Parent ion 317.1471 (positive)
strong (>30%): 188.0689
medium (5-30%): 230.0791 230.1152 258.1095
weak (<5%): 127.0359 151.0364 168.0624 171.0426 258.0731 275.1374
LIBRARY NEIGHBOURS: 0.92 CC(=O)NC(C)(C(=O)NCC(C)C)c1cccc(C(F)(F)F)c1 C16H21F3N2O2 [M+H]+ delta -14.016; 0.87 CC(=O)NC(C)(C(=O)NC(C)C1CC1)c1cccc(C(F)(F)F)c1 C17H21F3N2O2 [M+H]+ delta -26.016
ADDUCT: [M+H]+
NEUTRAL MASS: 316.1399
FORMULA: C15H19F3N2O2
FRAGMENTS: 230.1152 C12H15F3N+; 230.0791 C11H11F3NO+; 188.0689 C9H9F3N+
GROUPS: amide, benzene ring, trifluoromethyl
SMILES: CCCNC(=O)C(C)(NC(C)=O)c1cccc(C(F)(F)F)c1
INSTRUMENT: Bruker timsTOF Pro 2
COLLISION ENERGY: stepped 20/40/60 eV
CCS: 169.0
